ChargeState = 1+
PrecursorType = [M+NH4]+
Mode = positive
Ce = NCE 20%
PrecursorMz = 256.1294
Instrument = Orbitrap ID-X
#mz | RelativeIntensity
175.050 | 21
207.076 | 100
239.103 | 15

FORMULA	C11H14N2O4
GROUPS	methoxy; carbamate; benzene ring
SMILES	O=C(Nc1ccc(C)c(NC(=O)OC)c1)OC
NAME	Obtucarbamate A
